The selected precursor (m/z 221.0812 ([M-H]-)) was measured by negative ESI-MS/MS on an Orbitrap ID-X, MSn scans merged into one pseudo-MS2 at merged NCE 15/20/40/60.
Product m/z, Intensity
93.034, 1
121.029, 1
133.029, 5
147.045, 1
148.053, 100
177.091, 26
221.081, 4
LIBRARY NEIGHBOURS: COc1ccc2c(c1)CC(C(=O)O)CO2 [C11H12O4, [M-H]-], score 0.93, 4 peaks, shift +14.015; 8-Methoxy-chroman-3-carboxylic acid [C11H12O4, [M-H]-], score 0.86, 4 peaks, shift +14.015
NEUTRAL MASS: 222.0892
CANDIDATE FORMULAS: C6H15N4O3P (+1.3 ppm), C13H15FS (+2.8 ppm), C12H14O4 (-3.3 ppm); 5 CHNOPSFCl formulas within 5 ppm
FORMULA: C12H14O4
FRAGMENTS: 177.091 C11H13O2-, 148.053 C9H8O2-, 133.029 C8H5O2-
NEUTRAL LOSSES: CO2 (carbon dioxide) to 177.091
SMILES: CCOc1ccc2c(c1)CC(C(=O)O)CO2
